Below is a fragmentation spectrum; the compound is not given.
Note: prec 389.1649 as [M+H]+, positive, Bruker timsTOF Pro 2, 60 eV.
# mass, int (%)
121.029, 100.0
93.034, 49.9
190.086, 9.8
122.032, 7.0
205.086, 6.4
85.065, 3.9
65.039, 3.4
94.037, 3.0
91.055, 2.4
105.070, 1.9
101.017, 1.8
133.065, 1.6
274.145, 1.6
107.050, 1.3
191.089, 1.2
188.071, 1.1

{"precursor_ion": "C19H25N4O3S+", "fragments": "205.086 C12H13O3+, 190.086 C11H12NO2+, 121.029 C7H5O2+, 93.034 C6H5O+, 85.065 C5H9O+, 65.039 C5H5+", "formula": "C19H24N4O3S", "smiles": "Cc1nsc(N2CCN(C(=O)c3cccc(OCC4CCCO4)c3)CC2)n1"}
